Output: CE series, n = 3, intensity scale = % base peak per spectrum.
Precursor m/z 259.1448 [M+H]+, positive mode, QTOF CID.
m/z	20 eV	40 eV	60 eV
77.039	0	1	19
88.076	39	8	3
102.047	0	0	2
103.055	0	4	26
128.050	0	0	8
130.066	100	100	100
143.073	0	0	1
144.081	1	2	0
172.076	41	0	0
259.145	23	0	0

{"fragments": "172.076 C11H10NO+, 130.066 C9H8N+, 88.076 C4H10NO+, 77.039 C6H5+", "formula": "C15H18N2O2", "smiles": "O=C(CCc1c[nH]c2ccccc12)N1CCOCC1"}
